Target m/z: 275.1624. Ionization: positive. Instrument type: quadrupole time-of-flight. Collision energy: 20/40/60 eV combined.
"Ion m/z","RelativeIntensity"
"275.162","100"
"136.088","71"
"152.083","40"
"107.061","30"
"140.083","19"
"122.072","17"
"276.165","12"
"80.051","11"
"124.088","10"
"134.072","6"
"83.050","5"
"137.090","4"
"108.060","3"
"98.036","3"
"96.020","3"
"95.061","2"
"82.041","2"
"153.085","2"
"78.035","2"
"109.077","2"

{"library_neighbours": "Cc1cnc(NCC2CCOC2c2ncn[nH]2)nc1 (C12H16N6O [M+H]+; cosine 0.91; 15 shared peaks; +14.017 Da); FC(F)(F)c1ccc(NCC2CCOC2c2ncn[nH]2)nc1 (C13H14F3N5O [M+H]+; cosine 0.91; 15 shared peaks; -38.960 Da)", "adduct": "[M+H]+", "formula": "C13H18N6O", "smiles": "Cc1cnc(C)c(NCC2CCOC2c2ncn[nH]2)n1"}
